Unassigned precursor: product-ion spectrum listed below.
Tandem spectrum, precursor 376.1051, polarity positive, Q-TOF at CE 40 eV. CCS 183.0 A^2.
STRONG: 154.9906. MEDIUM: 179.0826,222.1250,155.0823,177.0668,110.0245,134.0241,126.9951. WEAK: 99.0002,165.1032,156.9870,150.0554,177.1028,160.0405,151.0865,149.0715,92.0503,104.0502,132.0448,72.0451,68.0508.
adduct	[M+H]+
neutral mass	375.0986
fragments	222.1250 C11H16N3O2+; 155.0823 C7H11N2O2+; 154.9906 C7H4ClO2+
formula	C18H18ClN3O4
groups	amide; phenol; benzene ring; pyrrolidine; aryl chloride
smiles	c1(C2C3CC2N(C(=O)c2ccc(O)c(Cl)c2)C3)ocnc1C(=O)N(C)C
